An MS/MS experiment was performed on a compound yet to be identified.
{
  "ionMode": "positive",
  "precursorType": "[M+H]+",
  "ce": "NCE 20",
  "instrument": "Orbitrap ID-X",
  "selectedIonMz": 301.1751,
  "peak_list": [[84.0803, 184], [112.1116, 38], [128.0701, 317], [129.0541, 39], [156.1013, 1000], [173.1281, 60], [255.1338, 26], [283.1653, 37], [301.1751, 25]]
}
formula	C14H24N2O5
smiles	CCOC(=O)N1CCC(NC(=O)CC(C)CC(=O)O)CC1
